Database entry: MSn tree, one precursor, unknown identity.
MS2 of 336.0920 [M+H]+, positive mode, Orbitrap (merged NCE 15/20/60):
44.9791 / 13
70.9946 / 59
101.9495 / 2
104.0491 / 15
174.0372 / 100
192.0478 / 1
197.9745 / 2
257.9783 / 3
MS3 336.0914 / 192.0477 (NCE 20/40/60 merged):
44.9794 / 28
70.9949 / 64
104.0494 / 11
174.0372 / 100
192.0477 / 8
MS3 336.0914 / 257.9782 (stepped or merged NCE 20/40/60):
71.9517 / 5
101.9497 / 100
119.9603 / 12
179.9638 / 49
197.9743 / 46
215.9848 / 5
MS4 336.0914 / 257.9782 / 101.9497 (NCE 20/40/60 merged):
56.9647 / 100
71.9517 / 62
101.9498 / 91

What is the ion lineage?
C17H14N5OS+, minus C7H4N4 gives C10H10NOS+
- Molecular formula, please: C17H13N5OS
- Please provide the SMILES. c1ccc(-c2nc(COc3cccc(-n4cnnn4)c3)cs2)cc1
